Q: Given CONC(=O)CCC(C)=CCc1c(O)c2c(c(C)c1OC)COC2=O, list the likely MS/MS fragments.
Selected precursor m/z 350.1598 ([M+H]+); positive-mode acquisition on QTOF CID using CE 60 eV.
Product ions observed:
strong (>30%): 103.0550 159.0448 91.0544 117.0345 181.0665
medium (5-30%): 115.0539 77.0395 131.0508 141.0688 107.0496 179.0926 214.0977 119.0850 213.0935 178.0764
CCS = 185.8
